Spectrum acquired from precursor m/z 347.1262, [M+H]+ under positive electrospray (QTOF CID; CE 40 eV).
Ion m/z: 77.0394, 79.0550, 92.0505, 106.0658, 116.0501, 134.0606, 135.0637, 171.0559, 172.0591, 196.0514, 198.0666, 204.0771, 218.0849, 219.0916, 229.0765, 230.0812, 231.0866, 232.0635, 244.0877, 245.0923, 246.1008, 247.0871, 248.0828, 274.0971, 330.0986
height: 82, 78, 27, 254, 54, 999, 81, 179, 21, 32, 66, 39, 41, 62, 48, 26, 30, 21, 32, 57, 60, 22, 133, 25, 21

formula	C18H14N6O2
smiles	NC(=O)c1cccc(Cn2nnc3c(cnn3-c3ccccc3)c2=O)c1
